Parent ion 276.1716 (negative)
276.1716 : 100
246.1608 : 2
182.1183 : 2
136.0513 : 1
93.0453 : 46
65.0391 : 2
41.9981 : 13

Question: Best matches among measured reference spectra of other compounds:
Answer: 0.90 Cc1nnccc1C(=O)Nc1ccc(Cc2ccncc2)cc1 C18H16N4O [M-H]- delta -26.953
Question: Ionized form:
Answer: [M-H]-
Question: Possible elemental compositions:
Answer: C15H23N3O2 (-0.5 ppm), C10H24ClN7 (+2.5 ppm), C8H23N9S (-3.0 ppm); 4 CHNOPSFCl formulas within 5 ppm
Question: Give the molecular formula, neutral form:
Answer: C15H23N3O2
Question: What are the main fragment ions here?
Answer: 93.0453 C5H5N2-; 41.9981 CNO-
Question: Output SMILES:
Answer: Cc1nnccc1C(=O)NC1(CO)CCCCCCC1
Question: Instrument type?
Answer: Orbitrap ID-X
Question: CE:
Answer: merged NCE 20/45/60
